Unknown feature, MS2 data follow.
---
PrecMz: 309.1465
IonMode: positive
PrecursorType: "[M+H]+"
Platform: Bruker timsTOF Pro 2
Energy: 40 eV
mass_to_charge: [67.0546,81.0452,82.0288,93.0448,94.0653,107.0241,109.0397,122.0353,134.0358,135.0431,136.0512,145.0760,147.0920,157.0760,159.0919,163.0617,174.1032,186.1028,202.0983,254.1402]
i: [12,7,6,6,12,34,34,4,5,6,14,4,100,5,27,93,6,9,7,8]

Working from [M+H]+: M = 309.1465 - 1.0073 = 308.1392 Da.
formula_candidates=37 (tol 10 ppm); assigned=C16H16N6O; error=+2.2 ppm; rdbe=12
Annotated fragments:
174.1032 C10H12N3+, loss of C6H5N3O
163.0617 C7H7N4O+, loss of C9H10N2
159.0919 C10H11N2+, loss of C6H6N4O
157.0760 C10H9N2+, loss of C6H8N4O
147.0920 C9H11N2+, loss of C7H6N4O
136.0512 C6H6N3O+, loss of C10H11N3
134.0358 C6H4N3O+, loss of C10H13N3
93.0448 C5H5N2+, loss of C11H12N4O
81.0452 C4H5N2+, loss of C12H12N4O
Cleavage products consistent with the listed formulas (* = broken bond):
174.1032 *N1CC(c2ncc(C3CC3)cn2)C1
159.0919 *CC(C*)c1ncc(C2CC2)cn1
157.0760 *CC(C*)c1ncc(C2CC2)cn1
136.0512 *c1ncnc2onc(C)c12
The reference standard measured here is 5-cyclopropyl-2-(1-{3-methyl-[1,2]oxazolo[5,4-d]pyrimidin-4-yl}azetidin-3-yl)pyrimidine, C16H16N6O, Cc1noc2ncnc(N3CC(c4ncc(C5CC5)cn4)C3)c12.
